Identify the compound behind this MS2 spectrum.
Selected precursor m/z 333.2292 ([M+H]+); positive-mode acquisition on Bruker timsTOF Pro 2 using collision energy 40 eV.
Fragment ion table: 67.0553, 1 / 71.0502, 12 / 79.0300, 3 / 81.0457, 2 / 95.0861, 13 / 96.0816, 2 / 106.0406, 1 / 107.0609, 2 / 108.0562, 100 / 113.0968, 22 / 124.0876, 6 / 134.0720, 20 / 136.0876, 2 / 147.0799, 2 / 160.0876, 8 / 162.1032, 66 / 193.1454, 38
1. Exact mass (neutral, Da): 332.2212
2. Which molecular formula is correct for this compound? C18H28N4O2
3. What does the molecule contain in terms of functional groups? amide; piperidine
4. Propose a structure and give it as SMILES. CCC1OCCCC1C(=O)N(C)C1CCN(c2cnccn2)CC1
